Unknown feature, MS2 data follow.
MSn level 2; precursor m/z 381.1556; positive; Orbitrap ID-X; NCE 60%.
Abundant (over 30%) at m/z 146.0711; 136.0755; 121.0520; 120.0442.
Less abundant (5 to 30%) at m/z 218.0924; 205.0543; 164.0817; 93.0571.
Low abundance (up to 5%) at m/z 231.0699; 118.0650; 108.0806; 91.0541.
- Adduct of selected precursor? [M+H]+
- State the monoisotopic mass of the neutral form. 380.1485
- Precursor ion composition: C20H21N4O4+
- Exercise: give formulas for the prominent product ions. 146.0711 C8H8N3+; 136.0755 C8H10NO+; 121.0520 C7H7NO+
- Formula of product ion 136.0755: C8H10NO+
- For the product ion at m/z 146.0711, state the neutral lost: C12H13NO4
- Neutral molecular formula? C20H20N4O4
- Determine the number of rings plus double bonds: 13
- Key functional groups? amide, lactam, methoxy, benzene ring, pyridine
- Putative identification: 1-(2-methoxyphenyl)-4-{2-oxo-1H,2H,3H,4H,5H-pyrido[3,4-b][1,4]diazepine-5-carbonyl}pyrrolidin-2-one
- Translate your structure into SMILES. n1ccc2c(c1)N(C(=O)C1CC(=O)N(c3ccccc3OC)C1)CCC(=O)N2
